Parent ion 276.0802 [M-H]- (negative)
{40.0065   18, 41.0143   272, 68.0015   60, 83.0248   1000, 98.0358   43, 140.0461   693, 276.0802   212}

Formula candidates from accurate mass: C10H13F2N3O4 (+0.2 ppm), C12H17ClFNO3 (-2.2 ppm), C13H15N3O2S (-3.7 ppm), C7H14F3N3O5 (-3.9 ppm), C11H9F2N7 (-4.6 ppm); 15 CHNOPSFCl formulas within 5 ppm. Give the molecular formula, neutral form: C13H15N3O2S. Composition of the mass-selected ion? C13H14N3O2S-. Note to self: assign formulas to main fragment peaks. 140.0461 C5H6N3O2-; 98.0358 C3H4N3O-; 83.0248 C3H3N2O-; 68.0015 C2N2O-; 41.0143 CHN2-. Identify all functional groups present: amide, thioether, benzene ring. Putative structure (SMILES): CC(=O)NC1=NN(C(C)=O)C(C)(c2ccccc2)S1. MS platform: Orbitrap ID-X, MSn scans merged into one pseudo-MS2. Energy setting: NCE 15/20/40/60 merged.
